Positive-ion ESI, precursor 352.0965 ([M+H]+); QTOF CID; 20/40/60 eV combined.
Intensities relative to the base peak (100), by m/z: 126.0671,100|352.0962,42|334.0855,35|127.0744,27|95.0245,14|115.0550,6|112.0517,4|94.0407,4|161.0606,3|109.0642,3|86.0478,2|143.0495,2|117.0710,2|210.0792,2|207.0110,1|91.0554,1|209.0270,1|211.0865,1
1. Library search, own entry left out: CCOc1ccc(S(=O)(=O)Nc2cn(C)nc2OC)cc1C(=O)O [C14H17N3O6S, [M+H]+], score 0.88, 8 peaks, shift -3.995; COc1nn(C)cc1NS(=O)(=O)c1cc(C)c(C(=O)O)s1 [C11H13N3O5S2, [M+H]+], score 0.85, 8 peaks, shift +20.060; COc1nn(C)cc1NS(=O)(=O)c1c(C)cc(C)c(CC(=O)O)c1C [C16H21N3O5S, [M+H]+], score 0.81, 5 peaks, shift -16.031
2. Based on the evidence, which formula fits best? C15H17N3O5S
3. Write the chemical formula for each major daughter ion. 334.0855 C15H16N3O4S+, 126.0671 C5H8N3O+, 95.0245 C4H3N2O+
4. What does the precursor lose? H2O (water) to 334.0855
5. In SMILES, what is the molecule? c1(S(=O)(=O)Nc2cn(C)nc2OC)cc(C(=O)O)cc2c1CCC2
